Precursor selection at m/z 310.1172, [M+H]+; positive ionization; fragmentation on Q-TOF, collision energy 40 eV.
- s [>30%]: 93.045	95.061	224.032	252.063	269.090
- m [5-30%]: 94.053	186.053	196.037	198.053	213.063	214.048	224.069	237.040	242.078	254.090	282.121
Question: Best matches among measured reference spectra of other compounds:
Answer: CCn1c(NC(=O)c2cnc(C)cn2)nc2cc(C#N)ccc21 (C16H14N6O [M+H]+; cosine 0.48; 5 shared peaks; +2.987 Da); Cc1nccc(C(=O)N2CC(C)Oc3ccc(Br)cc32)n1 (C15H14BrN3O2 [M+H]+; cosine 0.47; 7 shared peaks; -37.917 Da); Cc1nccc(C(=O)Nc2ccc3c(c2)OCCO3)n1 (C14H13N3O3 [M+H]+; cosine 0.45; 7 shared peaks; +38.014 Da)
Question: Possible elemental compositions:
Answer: C15H14F3N3O (+3.3 ppm), C12H18F3N3OS (-7.6 ppm), C14H16FN3O4 (-8.3 ppm); 40 CHNOPSFCl formulas within 10 ppm
Question: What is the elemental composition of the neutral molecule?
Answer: C15H14F3N3O
Question: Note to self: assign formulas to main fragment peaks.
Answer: 95.061 C5H7N2+; 94.053 C5H6N2+; 93.045 C5H5N2+
Question: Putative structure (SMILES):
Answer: c1cc(N(CC)C(=O)c2ccnc(C)n2)ccc1C(F)(F)F
